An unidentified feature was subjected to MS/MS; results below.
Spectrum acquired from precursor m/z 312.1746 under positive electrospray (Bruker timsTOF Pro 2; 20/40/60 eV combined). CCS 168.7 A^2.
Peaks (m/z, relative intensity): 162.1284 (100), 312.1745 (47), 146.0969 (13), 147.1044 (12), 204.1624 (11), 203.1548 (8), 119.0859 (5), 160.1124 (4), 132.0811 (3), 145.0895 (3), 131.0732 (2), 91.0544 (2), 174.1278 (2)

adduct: [M+H]+
neutral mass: 311.1667
precursor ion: C15H26N3O2S+
fragments: 204.1624 C13H20N2+, 203.1548 C13H19N2+, 162.1284 C11H16N+, 147.1044 C10H13N+, 146.0969 C10H12N+
formula: C15H25N3O2S
rdbe: 5
groups: aniline nitrogen; sulfonamide; benzene ring; piperazine
smiles: Cc1cc(C)c(N2CCN(S(=O)(=O)N(C)C)CC2)c(C)c1
